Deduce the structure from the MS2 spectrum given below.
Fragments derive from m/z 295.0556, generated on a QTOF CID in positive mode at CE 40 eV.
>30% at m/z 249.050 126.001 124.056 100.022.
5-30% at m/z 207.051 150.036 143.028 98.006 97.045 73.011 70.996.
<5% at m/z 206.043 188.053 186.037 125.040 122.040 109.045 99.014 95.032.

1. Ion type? [M+H]+
2. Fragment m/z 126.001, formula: C5H4NOS+
3. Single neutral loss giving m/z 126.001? C8H8FNO2
4. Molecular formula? C13H11FN2O3S
5. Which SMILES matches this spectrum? Cc1ncsc1C(=O)NC(C(=O)O)c1ccccc1F
6. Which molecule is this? 2-(2-fluorophenyl)-2-[(4-methyl-1,3-thiazol-5-yl)formamido]acetic acid
